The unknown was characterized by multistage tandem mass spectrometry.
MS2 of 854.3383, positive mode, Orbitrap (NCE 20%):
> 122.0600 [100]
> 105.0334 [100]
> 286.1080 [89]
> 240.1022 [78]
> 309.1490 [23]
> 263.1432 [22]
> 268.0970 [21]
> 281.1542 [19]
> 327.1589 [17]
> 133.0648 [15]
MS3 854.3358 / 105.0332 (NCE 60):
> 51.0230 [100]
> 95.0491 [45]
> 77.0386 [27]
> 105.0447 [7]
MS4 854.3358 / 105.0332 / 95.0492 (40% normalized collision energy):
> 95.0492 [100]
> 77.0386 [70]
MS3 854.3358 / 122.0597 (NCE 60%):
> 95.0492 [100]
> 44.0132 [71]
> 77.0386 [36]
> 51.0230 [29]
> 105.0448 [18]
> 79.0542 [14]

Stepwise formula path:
C47H52NO14+, minus C40H47NO13 gives C7H5O+
C47H52NO14+, minus C40H44O13 gives C7H8NO+
Name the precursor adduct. [M+H]+. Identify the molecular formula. C47H51NO14. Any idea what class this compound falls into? Diterpenoids. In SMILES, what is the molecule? CC(=O)OC1C(=O)C2(C)C(O)CC3OCC3(OC(C)=O)C2C(OC(=O)c2ccccc2)C2(O)CC(OC(=O)C(O)C(NC(=O)c3ccccc3)c3ccccc3)C(C)=C1C2(C)C. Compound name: 7-Epitaxol. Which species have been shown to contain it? Taxus cuspidata, Taxus baccata and others.
